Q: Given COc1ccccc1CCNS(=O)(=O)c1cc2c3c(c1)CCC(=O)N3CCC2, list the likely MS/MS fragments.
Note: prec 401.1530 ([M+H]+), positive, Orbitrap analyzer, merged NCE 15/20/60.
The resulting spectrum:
          m/z abundance (%)           ion
=========================================
     135.0802           100       C9H11O+
     250.0533            25   C12H12NO3S+
     105.0695            23         C8H9+
     202.0861            22
     401.1534            20  C21H25N2O4S+
     186.0912            17     C12H12NO+
     144.0804            13      C10H10N+
     204.1019             6
     158.0960             6      C11H12N+
     174.0912             4     C11H12NO+
      79.0539             4         C6H7+
     103.0538             4         C8H7+
